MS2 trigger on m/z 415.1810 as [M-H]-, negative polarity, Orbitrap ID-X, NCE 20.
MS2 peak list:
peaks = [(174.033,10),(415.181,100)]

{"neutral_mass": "416.1882", "formula": "C21H28N4O3S", "precursor_ion": "C21H27N4O3S-", "fragments": "174.033 C5H8N3O2S-", "smiles": "c1nc(S(=O)(=O)N2CCC(C(=O)Nc3cccc4c3CCCC4)CC2)cn1CC"}
